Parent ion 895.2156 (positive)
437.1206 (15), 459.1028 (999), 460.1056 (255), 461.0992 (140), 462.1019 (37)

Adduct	[2M+Na]+
Formula	C20H24N2O5S2
Instrument	Bruker timsTOF Pro 2
Collision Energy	40 eV
Ccs	285.6
